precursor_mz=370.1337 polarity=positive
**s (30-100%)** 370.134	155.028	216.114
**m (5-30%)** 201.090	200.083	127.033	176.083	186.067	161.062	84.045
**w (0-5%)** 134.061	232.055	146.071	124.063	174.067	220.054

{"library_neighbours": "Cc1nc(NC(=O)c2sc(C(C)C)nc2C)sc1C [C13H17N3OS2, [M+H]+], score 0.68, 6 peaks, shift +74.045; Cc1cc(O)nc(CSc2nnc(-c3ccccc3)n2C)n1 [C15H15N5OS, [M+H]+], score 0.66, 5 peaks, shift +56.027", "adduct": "[M+H]+", "formula": "C18H19N5O2S", "groups": "methoxy; thioether; benzene ring; pyrimidine", "smiles": "C=CCn1c(SCc2nc(C)cc(O)n2)nnc1-c1ccccc1OC", "instrument": "Bruker timsTOF Pro 2", "collision_energy": "stepped 20/40/60 eV", "ccs": "186.4"}
